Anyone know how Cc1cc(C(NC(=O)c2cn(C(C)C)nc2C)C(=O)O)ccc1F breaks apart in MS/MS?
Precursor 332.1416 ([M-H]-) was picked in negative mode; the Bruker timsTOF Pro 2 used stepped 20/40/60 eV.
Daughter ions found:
strong (>30%): 288.150 [C16H19FN3O-]
medium (5-30%): 136.058 [C8H7FN-] 81.048 81.045 [C4H5N2-] 80.038 [C4H4N2-]
weak (<5%): 164.053 [C9H7FNO-]
CCS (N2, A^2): 191.2
